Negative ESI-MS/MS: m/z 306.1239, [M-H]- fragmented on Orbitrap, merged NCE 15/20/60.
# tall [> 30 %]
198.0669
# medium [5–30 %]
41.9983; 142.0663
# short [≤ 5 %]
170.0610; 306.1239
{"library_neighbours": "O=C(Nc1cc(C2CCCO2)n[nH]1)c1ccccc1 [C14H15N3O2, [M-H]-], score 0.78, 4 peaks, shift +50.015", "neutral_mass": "307.1321", "formula": "C18H17N3O2", "diagnostic_ions": "41.9983 = cyanate", "rdbe": "12", "groups": "carbamate, benzene ring, pyridine", "smiles": "Cc1cc(NNC(=O)OCc2ccccc2)c2ccccc2n1"}
